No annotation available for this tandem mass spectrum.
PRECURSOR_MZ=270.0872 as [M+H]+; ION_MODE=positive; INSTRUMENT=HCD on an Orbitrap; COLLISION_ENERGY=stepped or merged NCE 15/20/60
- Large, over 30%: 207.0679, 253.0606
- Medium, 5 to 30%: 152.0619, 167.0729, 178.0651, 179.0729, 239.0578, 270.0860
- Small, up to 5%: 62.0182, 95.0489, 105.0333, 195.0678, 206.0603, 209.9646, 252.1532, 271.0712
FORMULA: C14H11N3O3
NAME: 2-(4-nitrophenyl)-2,3-dihydroquinazolin-4(1h)-one
SMILES: C1(=O)NC(c2ccc([N+](=O)[O-])cc2)Nc2ccccc21
